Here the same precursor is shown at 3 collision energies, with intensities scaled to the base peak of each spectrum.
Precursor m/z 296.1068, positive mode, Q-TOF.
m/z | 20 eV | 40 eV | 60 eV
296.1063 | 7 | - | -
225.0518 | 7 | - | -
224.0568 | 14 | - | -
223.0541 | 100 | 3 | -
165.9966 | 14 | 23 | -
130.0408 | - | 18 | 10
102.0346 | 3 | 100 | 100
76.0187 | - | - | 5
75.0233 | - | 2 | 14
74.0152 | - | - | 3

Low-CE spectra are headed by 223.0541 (C10H11N2O2S+); high-CE spectra are headed by 102.0346 (C7H4N+).
{"adduct": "[M+H]+", "fragments": "223.0541 C10H11N2O2S+; 165.9966 C7H4NO2S+; 102.0346 C7H4N+; 75.0233 C6H3+", "formula": "C13H17N3O3S", "smiles": "CCNC(=O)CN(CC)S(=O)(=O)c1cccc(C#N)c1"}
